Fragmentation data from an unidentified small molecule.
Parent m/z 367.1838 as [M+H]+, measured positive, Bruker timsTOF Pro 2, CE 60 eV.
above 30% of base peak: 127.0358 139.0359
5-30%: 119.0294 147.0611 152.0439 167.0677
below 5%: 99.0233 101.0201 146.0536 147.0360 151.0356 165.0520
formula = C19H24F2N2O3
smiles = C(=O)(O)CN(C)C1CCN(C(=O)C2(c3ccc(F)cc3F)CCC2)CC1
